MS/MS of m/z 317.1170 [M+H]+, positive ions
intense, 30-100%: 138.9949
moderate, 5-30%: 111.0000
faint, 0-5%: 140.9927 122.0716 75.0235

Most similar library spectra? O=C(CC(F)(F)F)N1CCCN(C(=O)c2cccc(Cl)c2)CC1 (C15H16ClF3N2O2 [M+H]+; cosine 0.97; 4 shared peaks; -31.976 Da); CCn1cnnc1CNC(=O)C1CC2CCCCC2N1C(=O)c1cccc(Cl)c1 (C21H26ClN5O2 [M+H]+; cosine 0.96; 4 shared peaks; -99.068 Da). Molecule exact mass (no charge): 316.1091. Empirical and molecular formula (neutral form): C16H17ClN4O. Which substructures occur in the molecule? amide; benzene ring; piperazine; aryl chloride. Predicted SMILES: CC1CN(C(=O)c2ccc(Cl)cc2)CCN1c1cnccn1. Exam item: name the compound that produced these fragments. 2-[4-(4-chlorobenzoyl)-2-methylpiperazin-1-yl]pyrazine. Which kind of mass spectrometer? Bruker timsTOF Pro 2. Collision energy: 40 eV. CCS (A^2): 173.4.
